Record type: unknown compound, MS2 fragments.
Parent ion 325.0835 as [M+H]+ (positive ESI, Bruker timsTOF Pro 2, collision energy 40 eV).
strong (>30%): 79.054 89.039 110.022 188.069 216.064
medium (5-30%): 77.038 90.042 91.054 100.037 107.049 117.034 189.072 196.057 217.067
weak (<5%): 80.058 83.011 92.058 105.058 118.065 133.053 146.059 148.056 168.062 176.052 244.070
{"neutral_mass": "324.0755", "diagnostic_ions": "91.054 = benzyl/tropylium; 77.038 = phenyl", "formula": "C12H15F3N2O3S", "rdbe": "5", "groups": "amide; sulfonamide; benzene ring; trifluoromethyl", "smiles": "O=S(=O)(NCC)c1ccc(CC(=O)NCC(F)(F)F)cc1"}
